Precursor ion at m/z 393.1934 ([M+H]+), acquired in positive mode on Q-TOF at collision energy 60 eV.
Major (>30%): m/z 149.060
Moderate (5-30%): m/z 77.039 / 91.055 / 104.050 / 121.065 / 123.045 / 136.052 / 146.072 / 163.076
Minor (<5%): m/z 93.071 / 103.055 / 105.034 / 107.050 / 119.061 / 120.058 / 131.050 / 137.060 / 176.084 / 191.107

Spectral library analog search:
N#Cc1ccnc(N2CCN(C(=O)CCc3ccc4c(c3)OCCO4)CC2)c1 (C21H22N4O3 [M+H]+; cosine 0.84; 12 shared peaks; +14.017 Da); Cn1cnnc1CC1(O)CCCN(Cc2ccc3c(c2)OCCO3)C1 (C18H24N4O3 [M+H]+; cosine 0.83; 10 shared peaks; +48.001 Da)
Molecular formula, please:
C22H24N4O3
Signature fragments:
91.055 = benzyl/tropylium, 77.039 = phenyl
Which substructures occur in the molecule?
amide, benzene ring
Structure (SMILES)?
CC(C)C(NC(=O)Cn1cnc(-c2ccccc2)n1)c1ccc2c(c1)OCCO2
